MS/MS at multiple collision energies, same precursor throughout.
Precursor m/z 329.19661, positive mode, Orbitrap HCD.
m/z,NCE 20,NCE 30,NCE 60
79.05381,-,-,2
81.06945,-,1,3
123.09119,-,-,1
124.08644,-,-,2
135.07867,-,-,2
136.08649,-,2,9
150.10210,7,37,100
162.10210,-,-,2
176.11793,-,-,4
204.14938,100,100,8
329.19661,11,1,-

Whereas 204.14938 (C12H18N3+) is the most intense fragment under gentle conditions, 150.10210 (C8H12N3+) prevails under harsh ones.
How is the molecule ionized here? [M+H]+. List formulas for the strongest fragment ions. 204.14938 C12H18N3+; 150.10210 C8H12N3+. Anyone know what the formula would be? C18H24N4O2. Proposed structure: CCc1cnc(N2CCCC(COc3cccc(OC)n3)C2)nc1.
